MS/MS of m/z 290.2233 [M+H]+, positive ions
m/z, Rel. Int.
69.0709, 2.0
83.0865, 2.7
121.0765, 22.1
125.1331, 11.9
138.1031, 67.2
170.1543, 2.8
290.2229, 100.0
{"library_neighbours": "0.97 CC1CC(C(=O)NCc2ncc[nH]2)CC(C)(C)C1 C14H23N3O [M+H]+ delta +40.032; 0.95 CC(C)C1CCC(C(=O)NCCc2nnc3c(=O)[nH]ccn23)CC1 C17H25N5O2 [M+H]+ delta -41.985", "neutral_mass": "289.2154", "candidate_formulas": "C17H27N3O (+2.1 ppm), C15H32NO2P (-3.6 ppm), C16H32ClNO (-4.2 ppm); 6 CHNOPSFCl formulas within 10 ppm", "formula": "C17H27N3O", "fragments": "138.1031 C7H12N3+; 125.1331 C9H17+; 121.0765 C7H9N2+", "smiles": "CC(C)C1CCC(C(=O)NC2CCc3[nH]ncc3C2)CC1", "instrument": "Bruker timsTOF Pro 2", "collision_energy": "20 eV", "ccs": "183.5"}
